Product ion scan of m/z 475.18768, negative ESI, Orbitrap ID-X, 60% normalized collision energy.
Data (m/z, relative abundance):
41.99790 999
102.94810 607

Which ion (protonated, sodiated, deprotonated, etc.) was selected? [M+HCOO]-. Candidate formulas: C26H26N2O4 (+0.5 ppm), C14H30N4O11 (-3.8 ppm), C16H24F6N6O (-4.9 ppm); 77 CHNOPSFCl formulas within 5 ppm. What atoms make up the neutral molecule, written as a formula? C26H26N2O4. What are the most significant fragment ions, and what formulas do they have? 41.99790 CNO-. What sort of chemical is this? Indoles and derivatives. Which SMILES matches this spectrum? COc1cc(C(=O)NCC(c2ccccc2)c2c[nH]c3ccccc23)cc(OC)c1OC.
